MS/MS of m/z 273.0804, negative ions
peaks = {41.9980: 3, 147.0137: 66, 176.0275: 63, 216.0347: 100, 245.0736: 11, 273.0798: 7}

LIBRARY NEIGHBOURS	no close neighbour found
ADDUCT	[M-H]-
CANDIDATE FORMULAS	C7H17Cl2FN6 (+0.4 ppm), C8H14F4N4S (+0.5 ppm), C15H15ClN2O (+1.4 ppm), C14H15N2O2P (+2.1 ppm), C13H14N4OS (-4.2 ppm); 16 CHNOPSFCl formulas within 5 ppm
FORMULA	C13H14N4OS
FRAGMENTS	245.0736 C13H13N2OS-; 216.0347 C11H8N2OS-; 176.0275 C8H6N3S-
NEUTRAL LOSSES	N2 (nitrogen) to 245.0736
GROUPS	amide, secondary amine, benzene ring, pyrrolidine
SMILES	O=C(Nc1snnc1-c1ccccc1)C1CCCN1
INSTRUMENT	Orbitrap ID-X
COLLISION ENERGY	30% (normalized)
